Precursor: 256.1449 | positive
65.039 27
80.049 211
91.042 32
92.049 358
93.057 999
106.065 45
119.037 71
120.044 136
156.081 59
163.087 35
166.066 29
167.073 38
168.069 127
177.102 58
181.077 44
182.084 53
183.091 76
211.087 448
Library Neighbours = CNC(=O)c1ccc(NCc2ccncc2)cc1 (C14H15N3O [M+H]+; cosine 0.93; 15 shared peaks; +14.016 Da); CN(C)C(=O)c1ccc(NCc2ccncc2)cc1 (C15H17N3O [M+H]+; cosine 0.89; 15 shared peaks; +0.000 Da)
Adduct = [M+H]+
Formula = C15H17N3O
Rdbe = 9
Smiles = CCNC(=O)c1ccc(NCc2ccncc2)cc1
Instrument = Bruker timsTOF Pro 2
Collision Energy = 40 eV
Ccs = 172.1
